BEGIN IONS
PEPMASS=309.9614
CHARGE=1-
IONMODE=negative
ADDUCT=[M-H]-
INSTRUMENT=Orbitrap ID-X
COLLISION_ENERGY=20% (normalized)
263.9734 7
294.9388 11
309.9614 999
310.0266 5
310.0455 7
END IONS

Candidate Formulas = C12H7Cl2N3OS (0.0 ppm), C7H4ClF2N5O3S (-1.5 ppm), C6H8ClF2NO7S (+2.8 ppm), C9H6N5O2PS2 (-4.4 ppm); 28 CHNOPSFCl formulas within 5 ppm
Formula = C12H7Cl2N3OS
Smiles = CSc1nc(-c2ccc(Cl)cc2Cl)[nH]c(=O)c1C#N
